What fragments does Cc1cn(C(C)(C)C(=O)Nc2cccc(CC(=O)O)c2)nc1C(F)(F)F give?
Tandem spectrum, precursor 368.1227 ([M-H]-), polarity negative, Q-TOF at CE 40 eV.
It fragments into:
strong (>30%): 149.033 [C5H4F3N2-]
medium (5-30%): 324.135 [C16H17F3N3O-] 129.027 [C5H3F2N2-] 174.093 [C11H12NO-]
weak (<5%): 109.021 [C5H2FN2-]
Ion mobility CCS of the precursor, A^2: 189.3
